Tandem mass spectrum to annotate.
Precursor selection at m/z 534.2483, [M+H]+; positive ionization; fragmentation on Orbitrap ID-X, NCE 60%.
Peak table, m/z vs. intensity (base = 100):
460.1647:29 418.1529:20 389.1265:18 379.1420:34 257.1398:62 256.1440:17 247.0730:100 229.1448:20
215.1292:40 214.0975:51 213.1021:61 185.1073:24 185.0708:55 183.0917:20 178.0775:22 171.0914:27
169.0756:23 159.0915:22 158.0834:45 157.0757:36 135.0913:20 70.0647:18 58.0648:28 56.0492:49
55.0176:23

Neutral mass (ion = [M+H]+): 534.2483 - 1.0073 = 533.2410 Da.
Of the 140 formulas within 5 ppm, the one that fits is C30H30F3N5O (+1.5 ppm, RDBE 17).
Major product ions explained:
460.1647 C27H21F3N3O+, loss of C3H10N2
379.1420 C23H18F3N2+, loss of C7H13N3O
257.1398 C14H17N4O+, loss of C16H14F3N
215.1292 C12H15N4+, loss of C18H16F3NO
213.1021 C13H13N2O+, loss of C17H18F3N3
159.0915 C10H11N2+, loss of C20H20F3N3O
58.0648 C3H8N+, loss of C27H23F3N4O
56.0492 C3H6N+, loss of C27H25F3N4O
55.0176 C3H3O+, loss of C27H28F3N5
Verdict: ILK-IN-2, formula C30H30F3N5O, SMILES CNC(=O)CCc1cc(-c2ccc(-c3ccc(C(F)(F)F)cc3)cc2)nn1-c1ccc(N2CCNCC2)cc1.
